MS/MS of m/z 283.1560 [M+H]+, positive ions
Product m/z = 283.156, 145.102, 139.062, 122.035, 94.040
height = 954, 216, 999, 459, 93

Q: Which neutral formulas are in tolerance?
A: C16H18N4O (+2.3 ppm), C12H23FO6 (+3.0 ppm), C12H24ClFN2O2 (-8.2 ppm), C13H28ClO2P (-10.0 ppm); 19 CHNOPSFCl formulas within 10 ppm
Q: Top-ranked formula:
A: C16H18N4O
Q: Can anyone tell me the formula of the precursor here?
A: C16H19N4O+
Q: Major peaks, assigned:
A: 145.102 C11H13+; 139.062 C5H7N4O+; 122.035 C5H4N3O+
Q: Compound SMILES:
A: CC1(NC(=O)c2nccnc2N)CCc2ccccc2C1
Q: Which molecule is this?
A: 3-amino-N-(2-methyl-1,2,3,4-tetrahydronaphthalen-2-yl)pyrazine-2-carboxamide
Q: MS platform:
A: Bruker timsTOF Pro 2
Q: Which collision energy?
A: 20 eV
Q: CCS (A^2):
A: 171.7
